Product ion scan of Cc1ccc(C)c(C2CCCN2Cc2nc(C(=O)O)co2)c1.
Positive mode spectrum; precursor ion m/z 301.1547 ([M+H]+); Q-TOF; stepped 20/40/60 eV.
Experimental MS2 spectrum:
91.055 0.10 / 96.009 0.10 / 105.070 0.09 / 115.055 0.04 /
117.070 0.07 / 119.086 0.56 / 128.062 0.04 / 129.070 0.20 /
131.086 0.10 / 143.086 0.04 / 144.094 0.16 / 157.101 0.03 /
159.117 0.39 / 171.117 0.10 / 188.144 1.00 / 301.156 0.11
Ion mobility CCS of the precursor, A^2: 173.0
